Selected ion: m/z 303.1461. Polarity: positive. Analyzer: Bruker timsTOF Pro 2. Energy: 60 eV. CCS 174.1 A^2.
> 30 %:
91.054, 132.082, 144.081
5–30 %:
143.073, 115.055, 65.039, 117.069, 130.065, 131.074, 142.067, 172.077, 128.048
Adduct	[M+H]+
Neutral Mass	302.1379
Precursor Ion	C15H19N4O3+
Fragments	91.054 C7H7+
Formula	C15H18N4O3
Rdbe	9
Groups	carboxylic acid, amide, benzene ring
Smiles	Cc1cccc(-n2nnc(C(=O)NCC(C)C(=O)O)c2C)c1
Name	2-methyl-3-{[5-methyl-1-(3-methylphenyl)-1H-1,2,3-triazol-4-yl]formamido}propanoic acid
